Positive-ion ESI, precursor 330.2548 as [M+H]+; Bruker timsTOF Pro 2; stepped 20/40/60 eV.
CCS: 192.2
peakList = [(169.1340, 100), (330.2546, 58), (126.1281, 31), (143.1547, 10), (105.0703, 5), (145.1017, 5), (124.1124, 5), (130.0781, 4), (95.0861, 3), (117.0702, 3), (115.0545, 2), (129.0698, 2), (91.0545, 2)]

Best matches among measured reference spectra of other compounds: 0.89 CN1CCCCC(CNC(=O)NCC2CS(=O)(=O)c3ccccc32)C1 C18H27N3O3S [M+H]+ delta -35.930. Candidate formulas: C20H31N3O (+2.5 ppm), C10H29F2N9O (+3.7 ppm), C15H31F4N3 (+6.4 ppm); 8 CHNOPSFCl formulas within 10 ppm. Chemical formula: C20H31N3O. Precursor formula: C20H32N3O+. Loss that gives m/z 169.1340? C11H15N. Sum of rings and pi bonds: 7. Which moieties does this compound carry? tertiary amine, urea, benzene ring. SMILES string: Cc1ccccc1C1CC(NC(=O)NCC2CCCCN(C)C2)C1.
